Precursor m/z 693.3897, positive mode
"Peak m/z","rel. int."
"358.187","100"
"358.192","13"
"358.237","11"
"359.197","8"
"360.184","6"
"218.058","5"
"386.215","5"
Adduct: [2M+Na]+
Formula: C18H26FN3O2
Precursor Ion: C36H52F2N6NaO4+
Groups: tertiary amine; urea; benzene ring; pyrrolidine; aryl fluoride
Smiles: CC(CNC(=O)N1CCC(N2CCCC2)C1)Oc1ccccc1F
Name: N-[2-(2-fluorophenoxy)propyl]-[1,3'-bipyrrolidine]-1'-carboxamide
Instrument: Bruker timsTOF Pro 2
Collision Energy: 40 eV
Ccs: 263.6
